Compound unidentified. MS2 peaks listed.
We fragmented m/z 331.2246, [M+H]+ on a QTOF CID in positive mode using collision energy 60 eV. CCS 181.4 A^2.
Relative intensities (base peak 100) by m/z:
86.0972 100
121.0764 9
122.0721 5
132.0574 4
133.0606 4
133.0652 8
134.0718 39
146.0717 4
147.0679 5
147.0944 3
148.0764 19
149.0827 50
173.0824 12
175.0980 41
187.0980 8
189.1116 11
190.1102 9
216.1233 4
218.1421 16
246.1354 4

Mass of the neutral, [M+H]+ basis: 331.2246 - 1.0073 = 330.2173 Da
Entry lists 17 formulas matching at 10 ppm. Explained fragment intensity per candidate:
C17H26N6O +1.6 ppm, 95%
C14H27FN6O2 -1.9 ppm, 47%
C15H31N4O2P -3.5 ppm, 44%
C16H30N2O5 +5.6 ppm, 67%
C17H31FN2OS +9.7 ppm, 64%
Going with C17H26N6O here - most fragments fit it, +1.6 ppm off, RDBE 8.
Candidate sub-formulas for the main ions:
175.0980 C9H11N4+, loss of C8H16N2O
149.0827 C7H9N4+, loss of C10H18N2O
148.0764 C9H10NO+, loss of C8H17N5
134.0718 C7H8N3+, loss of C10H19N3O
86.0972 C5H12N+, loss of C12H15N5O
Taken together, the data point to Cc1cn2nc(NC3CCN(C(=O)CN(C)C(C)C)C3)ccc2n1 (C17H26N6O).
